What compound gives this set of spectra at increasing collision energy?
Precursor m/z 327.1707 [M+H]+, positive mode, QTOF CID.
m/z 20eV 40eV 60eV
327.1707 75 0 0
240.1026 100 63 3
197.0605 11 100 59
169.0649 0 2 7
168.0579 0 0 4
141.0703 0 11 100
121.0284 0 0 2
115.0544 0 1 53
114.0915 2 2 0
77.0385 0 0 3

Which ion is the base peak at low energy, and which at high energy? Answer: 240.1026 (C15H14NO2+) and 141.0703 (C11H9+), respectively.
1. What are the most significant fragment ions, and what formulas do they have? 240.1026 C15H14NO2+; 197.0605 C13H9O2+; 141.0703 C11H9+
2. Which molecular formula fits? C19H22N2O3
3. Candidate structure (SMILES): O=C(NCCN1CCOCC1)c1ccc(Oc2ccccc2)cc1
